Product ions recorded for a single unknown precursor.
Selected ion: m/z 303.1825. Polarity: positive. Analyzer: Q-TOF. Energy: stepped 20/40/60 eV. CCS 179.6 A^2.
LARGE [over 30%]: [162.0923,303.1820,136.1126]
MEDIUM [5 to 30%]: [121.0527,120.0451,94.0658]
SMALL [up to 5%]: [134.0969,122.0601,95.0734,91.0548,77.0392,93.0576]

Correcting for [M+H]+, the parent compound comes out at 303.1825 - 1.0073 = 302.1752 Da.
Of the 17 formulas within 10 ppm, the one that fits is C16H22N4O2 (+3.1 ppm, RDBE 8).
Taking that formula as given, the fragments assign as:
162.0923 C10H12NO+, loss of C6H11N3O
136.1126 C9H14N+, loss of C7H9N3O2
134.0969 C9H12N+, loss of C7H11N3O2
122.0601 C7H8NO+, loss of C9H15N3O
120.0451 C7H6NO+, loss of C9H17N3O
95.0734 C6H9N+, loss of C10H14N3O2
94.0658 C6H8N+, loss of C10H15N3O2
For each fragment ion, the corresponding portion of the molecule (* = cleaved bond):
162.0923 *C(=O)c1cc(C)n(C2CC2)c1C
136.1126 *c1cc(C)n(C2CC2)c1C
134.0969 *c1cc(C)n(C2CC2)c1C
122.0601 *C(=O)c1cc(C)n(*)c1C
Assigned: 1-cyclopropyl-N-[1-(2-methoxyethyl)-1H-pyrazol-4-yl]-2,5-dimethyl-1H-pyrrole-3-carboxamide / C16H22N4O2 / COCCn1cc(NC(=O)c2cc(C)n(C3CC3)c2C)cn1
